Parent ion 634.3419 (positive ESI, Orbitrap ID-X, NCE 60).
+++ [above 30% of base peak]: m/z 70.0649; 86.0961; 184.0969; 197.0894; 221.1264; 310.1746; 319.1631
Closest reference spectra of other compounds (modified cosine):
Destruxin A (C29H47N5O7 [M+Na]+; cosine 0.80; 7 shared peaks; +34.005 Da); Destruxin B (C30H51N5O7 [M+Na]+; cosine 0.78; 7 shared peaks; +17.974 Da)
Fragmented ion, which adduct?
[M+Na]+
exact_mass_neutral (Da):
611.3530
Formulas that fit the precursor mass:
C29H49N5O9 (-0.6 ppm), C31H52ClFN5O2P (-0.7 ppm), C36H51FNO4P (-2.1 ppm); 142 CHNOPSFCl formulas within 5 ppm
Formula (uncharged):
C29H49N5O9
Which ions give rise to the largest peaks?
86.0961 C5H12N+, 70.0649 C4H8N+
The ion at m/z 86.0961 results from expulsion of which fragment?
C24H37N4NaO9
So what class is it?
Peptidomimetics / Depsipeptides
Canonical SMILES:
CCC(C)C1NC(=O)C2CCCN2C(=O)C(CC(O)CO)OC(=O)CCNC(=O)C(C)N(C)C(=O)C(C(C)C)N(C)C1=O
Name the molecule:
Destruxin Ed1
Which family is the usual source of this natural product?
Clavicipitaceae
